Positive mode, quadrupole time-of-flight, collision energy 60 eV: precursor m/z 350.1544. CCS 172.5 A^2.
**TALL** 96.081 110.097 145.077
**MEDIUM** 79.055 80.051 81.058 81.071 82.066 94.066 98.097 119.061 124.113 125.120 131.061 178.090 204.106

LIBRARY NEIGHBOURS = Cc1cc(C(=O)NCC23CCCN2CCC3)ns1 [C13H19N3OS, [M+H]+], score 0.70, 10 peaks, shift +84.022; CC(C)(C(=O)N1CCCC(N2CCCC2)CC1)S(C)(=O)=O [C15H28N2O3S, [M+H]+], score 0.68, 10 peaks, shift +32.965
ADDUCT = [M+H]+
FORMULA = C17H23N3O3S
SMILES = c1cccc2c1ncn2C(C)C(=O)N1CCC(CS(C)(=O)=O)CC1
